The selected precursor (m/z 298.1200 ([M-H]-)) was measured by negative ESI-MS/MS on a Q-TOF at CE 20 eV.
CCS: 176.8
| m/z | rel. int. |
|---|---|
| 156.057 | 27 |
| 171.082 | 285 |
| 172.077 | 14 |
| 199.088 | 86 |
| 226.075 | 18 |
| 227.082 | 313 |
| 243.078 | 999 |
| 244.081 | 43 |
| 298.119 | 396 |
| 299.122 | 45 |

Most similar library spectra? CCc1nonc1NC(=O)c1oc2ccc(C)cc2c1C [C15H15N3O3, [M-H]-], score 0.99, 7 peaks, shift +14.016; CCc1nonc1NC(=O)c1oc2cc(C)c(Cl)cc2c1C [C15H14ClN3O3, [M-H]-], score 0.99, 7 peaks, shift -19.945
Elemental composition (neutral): C16H17N3O3
Exercise: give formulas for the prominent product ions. 171.082 C12H11O-
From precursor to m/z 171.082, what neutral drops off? C4H5N3O2
What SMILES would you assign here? CCc1ccc2oc(C(=O)Nc3nonc3CC)c(C)c2c1
